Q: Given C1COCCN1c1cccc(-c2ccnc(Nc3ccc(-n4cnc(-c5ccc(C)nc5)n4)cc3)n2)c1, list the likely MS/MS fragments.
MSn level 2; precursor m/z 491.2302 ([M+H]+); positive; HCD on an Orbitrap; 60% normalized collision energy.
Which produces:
119.060 100
136.087 58
144.081 20
158.071 17
171.092 15
185.082 18
287.130 37
312.125 18
329.152 67
445.190 15
447.205 39
491.231 25
